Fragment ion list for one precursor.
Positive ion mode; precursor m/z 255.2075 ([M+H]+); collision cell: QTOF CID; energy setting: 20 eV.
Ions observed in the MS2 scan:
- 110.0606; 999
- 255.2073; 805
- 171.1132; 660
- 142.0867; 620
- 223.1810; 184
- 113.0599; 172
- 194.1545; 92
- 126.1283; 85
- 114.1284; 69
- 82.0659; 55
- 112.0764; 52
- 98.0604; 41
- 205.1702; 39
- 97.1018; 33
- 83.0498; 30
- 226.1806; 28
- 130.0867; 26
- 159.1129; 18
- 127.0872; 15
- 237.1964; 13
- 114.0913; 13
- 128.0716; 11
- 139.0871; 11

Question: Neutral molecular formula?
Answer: C14H26N2O2
Question: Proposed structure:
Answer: COCC1(C(=O)NC2C(C)(C)C2(C)C)CCNC1
Question: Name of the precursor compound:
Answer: 3-(methoxymethyl)-N-(2,2,3,3-tetramethylcyclopropyl)pyrrolidine-3-carboxamide
